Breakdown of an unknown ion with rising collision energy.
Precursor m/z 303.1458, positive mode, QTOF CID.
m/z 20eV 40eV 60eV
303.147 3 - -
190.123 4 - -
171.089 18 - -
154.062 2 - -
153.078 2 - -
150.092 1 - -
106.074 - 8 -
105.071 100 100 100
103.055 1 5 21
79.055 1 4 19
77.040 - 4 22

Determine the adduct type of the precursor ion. [M+H]+
Base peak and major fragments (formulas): 171.089 C6H11N4O2+; 105.071 C8H9+; 103.055 C8H7+; 79.055 C6H7+; 77.040 C6H5+
Neutral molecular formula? C15H18N4O3
SMILES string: CC(C(=O)NC(C)(C)c1noc(C(N)=O)n1)c1ccccc1
